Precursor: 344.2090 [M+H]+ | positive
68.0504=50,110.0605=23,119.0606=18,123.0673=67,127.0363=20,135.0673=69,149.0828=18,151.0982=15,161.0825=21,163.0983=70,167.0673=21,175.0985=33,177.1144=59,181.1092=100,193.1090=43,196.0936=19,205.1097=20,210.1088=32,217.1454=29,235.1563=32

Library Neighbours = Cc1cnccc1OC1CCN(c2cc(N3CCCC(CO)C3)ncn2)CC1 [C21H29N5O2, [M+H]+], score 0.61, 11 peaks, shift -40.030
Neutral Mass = 343.2008
Formula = C18H25N5O2
Precursor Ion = C18H26N5O2+
Fragments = 193.1090 C9H13N4O+; 181.1092 C8H13N4O+; 177.1144 C9H13N4+; 175.0985 C9H11N4+; 163.0983 C8H11N4+; 135.0673 C6H7N4+; 123.0673 C5H7N4+; 68.0504 C4H6N+
Smiles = Cc1noc(C)c1COC1CCN(c2cc(NCC3CC3)ncn2)C1
Instrument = Bruker timsTOF Pro 2
Collision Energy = 60 eV
Ccs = 178.2
